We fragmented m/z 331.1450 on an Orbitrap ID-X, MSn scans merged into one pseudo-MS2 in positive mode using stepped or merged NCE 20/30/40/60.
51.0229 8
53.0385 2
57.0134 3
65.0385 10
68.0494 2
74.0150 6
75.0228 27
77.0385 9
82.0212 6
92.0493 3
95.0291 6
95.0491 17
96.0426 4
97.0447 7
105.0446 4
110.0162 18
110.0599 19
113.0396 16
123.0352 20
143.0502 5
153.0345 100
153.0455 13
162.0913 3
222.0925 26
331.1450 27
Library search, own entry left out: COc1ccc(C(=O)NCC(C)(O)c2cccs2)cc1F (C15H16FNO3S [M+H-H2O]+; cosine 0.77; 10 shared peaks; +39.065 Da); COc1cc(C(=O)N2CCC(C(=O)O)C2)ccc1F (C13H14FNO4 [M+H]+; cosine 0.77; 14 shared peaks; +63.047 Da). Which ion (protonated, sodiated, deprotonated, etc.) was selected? [M+H]+. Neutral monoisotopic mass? 330.1380. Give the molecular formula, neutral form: C18H19FN2O3. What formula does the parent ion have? C18H20FN2O3+. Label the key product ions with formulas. 222.0925 C12H13FNO2+, 153.0345 C8H6FO2+, 75.0228 C6H3+. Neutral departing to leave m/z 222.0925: C6H7NO. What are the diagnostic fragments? 77.0385 = phenyl. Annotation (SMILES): COc1ccc(C(=O)N2CCC(Oc3ccc(C)cn3)C2)cc1F.
